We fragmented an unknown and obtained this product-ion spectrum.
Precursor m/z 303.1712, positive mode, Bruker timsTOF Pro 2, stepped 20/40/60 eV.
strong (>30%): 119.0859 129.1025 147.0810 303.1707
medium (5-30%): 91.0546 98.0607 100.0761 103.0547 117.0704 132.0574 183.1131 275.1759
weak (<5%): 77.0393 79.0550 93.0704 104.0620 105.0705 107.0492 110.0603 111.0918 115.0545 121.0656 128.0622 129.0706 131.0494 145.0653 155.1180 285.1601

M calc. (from [M+H]+): 303.1712 - 1.0073 = 302.1639 Da
Candidates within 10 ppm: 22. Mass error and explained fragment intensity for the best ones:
C10H22N8OS +0.6 ppm, 97%
C17H22N2O3 +2.9 ppm, 100%
C11H23N6O2P +6.3 ppm, 97%
C10H19FN8O2 +8.0 ppm, 97%
C12H20F2N6O -9.1 ppm, 92%
Parsimony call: C17H22N2O3 (+2.9 ppm, RDBE 8) beats C11H23N6O2P, which covers the fragments equally but needs more heteroatom kinds.
Proposed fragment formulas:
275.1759 C16H23N2O2+, loss of carbon monoxide (CO)
183.1131 C9H15N2O2+, loss of C8H8O
147.0810 C10H11O+, loss of C7H12N2O2
129.1025 C6H13N2O+, loss of C11H10O2
119.0859 C9H11+, loss of C8H12N2O3
117.0704 C9H9+, loss of C8H14N2O3
100.0761 C5H10NO+, loss of C12H13NO2
98.0607 C5H8NO+, loss of C12H15NO2
91.0546 C7H7+, loss of C10H16N2O3; benzyl/tropylium
Fragment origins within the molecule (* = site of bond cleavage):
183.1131 *CC(*)C(=O)N1CCC(C(=O)NC)C1
147.0810 *C1CCc2cc(C)ccc2O1
129.1025 *N1CCC(C(=O)NC)C1
119.0859 *CCc1cc(C)ccc1*
Conclusion: N-methyl-1-(6-methyl-3,4-dihydro-2H-1-benzopyran-2-carbonyl)pyrrolidine-3-carboxamide, C17H22N2O3, CNC(=O)C1CCN(C(=O)C2CCc3cc(C)ccc3O2)C1.
